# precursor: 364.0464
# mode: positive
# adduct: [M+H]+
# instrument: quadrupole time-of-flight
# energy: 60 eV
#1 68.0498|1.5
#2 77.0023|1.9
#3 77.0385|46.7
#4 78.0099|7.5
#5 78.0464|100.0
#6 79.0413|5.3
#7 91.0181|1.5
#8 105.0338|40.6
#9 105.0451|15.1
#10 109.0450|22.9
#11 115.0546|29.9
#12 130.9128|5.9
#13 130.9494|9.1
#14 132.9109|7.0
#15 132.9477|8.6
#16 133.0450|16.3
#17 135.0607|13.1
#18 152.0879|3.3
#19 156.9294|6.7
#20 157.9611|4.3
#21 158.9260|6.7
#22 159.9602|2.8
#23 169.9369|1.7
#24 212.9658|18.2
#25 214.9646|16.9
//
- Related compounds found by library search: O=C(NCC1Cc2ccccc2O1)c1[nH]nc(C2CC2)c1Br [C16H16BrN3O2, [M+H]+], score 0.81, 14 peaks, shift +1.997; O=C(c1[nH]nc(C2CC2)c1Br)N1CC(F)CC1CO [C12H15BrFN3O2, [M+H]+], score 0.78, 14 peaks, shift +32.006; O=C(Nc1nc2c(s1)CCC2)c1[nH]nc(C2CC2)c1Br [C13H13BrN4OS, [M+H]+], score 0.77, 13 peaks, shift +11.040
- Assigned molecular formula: C16H15BrFN3O
- Which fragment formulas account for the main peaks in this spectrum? 212.9658 C7H6BrN2O+; 133.0450 C9H6F+; 115.0546 C9H7+; 109.0450 C7H6F+; 77.0385 C6H5+
- Functional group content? amide, benzene ring, pyrazole, aryl fluoride, aryl bromide
- Top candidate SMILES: O=C(NC1CC1c1cccc(F)c1)c1[nH]nc(C2CC2)c1Br
